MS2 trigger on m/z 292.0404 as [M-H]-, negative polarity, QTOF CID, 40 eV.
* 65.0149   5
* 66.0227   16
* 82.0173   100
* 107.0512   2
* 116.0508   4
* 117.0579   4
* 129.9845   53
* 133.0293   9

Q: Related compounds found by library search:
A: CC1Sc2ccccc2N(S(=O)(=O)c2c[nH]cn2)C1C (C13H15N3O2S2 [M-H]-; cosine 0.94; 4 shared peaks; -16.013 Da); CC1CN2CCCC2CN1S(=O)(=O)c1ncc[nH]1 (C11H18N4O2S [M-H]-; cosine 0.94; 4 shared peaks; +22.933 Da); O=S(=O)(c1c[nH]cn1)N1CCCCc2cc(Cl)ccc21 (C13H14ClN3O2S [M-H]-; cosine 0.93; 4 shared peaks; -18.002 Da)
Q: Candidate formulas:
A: C9H12FN3O5S (-1.7 ppm), C12H11N3O4S (+2.2 ppm), C12H11F4NOS (-7.1 ppm), C12H14ClF2NOS (+8.2 ppm), C8H4F5N7 (+9.7 ppm); 55 CHNOPSFCl formulas within 10 ppm
Q: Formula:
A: C12H11N3O4S
Q: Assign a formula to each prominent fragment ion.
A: 133.0293 C8H5O2-; 129.9845 C3H2N2O2S-; 116.0508 C8H6N-; 66.0227 C3H2N2-; 65.0149 C3HN2-
Q: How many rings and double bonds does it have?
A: 9
Q: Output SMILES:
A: O=C(O)c1ccc2c(c1)CCN2S(=O)(=O)c1cnc[nH]1
